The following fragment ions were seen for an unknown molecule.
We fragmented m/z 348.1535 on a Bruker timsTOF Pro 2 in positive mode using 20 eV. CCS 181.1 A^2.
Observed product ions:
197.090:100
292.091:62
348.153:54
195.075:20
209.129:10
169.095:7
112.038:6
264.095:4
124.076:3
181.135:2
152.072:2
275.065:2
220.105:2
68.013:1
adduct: [M+H]+
neutral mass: 347.1457
precursor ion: C15H21F3N3O3+
fragments: 292.091 C11H13F3N3O3+; 197.090 C7H12F3N2O+; 195.075 C7H10F3N2O+
formula: C15H20F3N3O3
rdbe: 6
groups: amide, lactam, trifluoromethyl
smiles: CCC(C)c1cc(C(=O)N(C)C2CCN(CC(F)(F)F)C2=O)on1
name: 3-(butan-2-yl)-N-methyl-N-[2-oxo-1-(2,2,2-trifluoroethyl)pyrrolidin-3-yl]-1,2-oxazole-5-carboxamide
